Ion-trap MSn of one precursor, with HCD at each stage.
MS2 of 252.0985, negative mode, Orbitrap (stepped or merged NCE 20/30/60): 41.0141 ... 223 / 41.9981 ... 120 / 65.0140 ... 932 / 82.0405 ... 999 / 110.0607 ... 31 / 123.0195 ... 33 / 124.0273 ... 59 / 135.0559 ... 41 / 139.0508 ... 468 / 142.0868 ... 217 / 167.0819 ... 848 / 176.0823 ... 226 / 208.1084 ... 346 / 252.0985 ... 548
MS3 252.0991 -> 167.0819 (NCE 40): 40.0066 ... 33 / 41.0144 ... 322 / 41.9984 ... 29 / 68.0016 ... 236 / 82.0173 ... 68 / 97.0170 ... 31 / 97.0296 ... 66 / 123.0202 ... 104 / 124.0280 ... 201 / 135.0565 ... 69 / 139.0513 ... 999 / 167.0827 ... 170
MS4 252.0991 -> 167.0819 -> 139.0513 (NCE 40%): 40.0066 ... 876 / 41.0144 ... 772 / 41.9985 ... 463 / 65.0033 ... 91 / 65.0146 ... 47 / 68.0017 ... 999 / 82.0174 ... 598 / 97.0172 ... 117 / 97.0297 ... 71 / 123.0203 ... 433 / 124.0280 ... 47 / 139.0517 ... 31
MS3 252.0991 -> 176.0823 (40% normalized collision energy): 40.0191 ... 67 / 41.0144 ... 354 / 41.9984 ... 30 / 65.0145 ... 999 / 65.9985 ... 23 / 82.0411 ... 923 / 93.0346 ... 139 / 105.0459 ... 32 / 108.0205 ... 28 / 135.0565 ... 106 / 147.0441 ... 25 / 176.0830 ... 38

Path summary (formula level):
C11H14N3O4- -(C2H4O3)-> C9H10N3O-
{"adduct": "[M-H]-", "formula": "C11H15N3O4", "smiles": "COC1(CC(=O)Nc2cc(C(=O)O)[nH]n2)CCC1"}
